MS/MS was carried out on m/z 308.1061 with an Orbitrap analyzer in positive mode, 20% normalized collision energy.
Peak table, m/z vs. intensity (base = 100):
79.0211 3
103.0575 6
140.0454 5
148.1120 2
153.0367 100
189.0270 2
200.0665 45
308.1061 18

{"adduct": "[M+H]+", "formula": "C14H17N3O3S", "groups": "amide; imide; urea; piperazine; thiophene", "smiles": "CCc1sc(C(=O)N2CCN3C(=O)NC(=O)C3C2)cc1C"}
